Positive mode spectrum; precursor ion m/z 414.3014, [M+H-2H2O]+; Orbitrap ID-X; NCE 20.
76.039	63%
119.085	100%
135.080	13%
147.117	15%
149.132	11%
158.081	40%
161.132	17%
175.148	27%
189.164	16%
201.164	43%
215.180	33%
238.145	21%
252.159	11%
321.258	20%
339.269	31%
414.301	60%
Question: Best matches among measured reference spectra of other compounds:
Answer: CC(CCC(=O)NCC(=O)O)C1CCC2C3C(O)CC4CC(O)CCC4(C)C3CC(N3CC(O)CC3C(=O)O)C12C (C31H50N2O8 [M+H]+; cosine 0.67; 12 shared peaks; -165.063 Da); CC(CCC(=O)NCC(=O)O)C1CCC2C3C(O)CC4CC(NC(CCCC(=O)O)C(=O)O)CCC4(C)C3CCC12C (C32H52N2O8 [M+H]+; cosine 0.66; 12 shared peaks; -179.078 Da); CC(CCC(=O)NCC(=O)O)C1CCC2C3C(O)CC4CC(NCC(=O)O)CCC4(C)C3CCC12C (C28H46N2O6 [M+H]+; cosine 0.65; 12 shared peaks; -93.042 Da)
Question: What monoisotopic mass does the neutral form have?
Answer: 449.3141
Question: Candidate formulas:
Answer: C19H43N7O3S (+1.0 ppm), C26H43NO5 (+2.5 ppm), C25H44N3O2P (-4.1 ppm); 16 CHNOPSFCl formulas within 5 ppm
Question: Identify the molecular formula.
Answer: C26H43NO5
Question: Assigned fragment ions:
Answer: 215.180 C16H23+, 201.164 C15H21+, 158.081 C7H12NO3+, 119.085 C9H11+, 76.039 C2H6NO2+
Question: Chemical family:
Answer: Lipids and lipid-like molecules > Steroids and steroid derivatives > Bile acids, alcohols and derivatives
Question: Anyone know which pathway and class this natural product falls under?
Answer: Terpenoids > Steroids > Cholane steroids
Question: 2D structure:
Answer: CC(CCC(=O)NCC(=O)O)C1CCC2C3C(O)CC4CC(O)CCC4(C)C3CCC12C
Question: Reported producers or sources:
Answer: Homo sapiens
